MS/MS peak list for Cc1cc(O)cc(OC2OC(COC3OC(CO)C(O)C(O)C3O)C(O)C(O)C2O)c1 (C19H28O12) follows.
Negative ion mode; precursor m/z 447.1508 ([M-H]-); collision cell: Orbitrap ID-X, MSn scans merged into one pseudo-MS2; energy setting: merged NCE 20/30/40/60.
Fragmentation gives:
41.0031 15 C2HO-
55.0188 76 C3H3O-
59.0134 100 C2H3O2-
71.0134 52 C3H3O2-
85.0291 15 C4H5O2-
89.0238 72 C3H5O3-
97.0293 13 C5H5O2-
101.0240 58 C4H5O3-
113.0239 26 C5H5O3-
119.0343 42 C4H7O4-
123.0447 85 C7H7O2-
125.0242 49 C6H5O3-
131.0345 12 C5H7O4-
143.0342 14 C6H7O4-
161.0449 16 C6H9O5-
179.0552 26 C6H11O6-
221.0658 27 C8H13O7-
263.0762 11 C10H15O8-
323.0973 69 C12H19O10-
447.1499 48 C19H27O12-
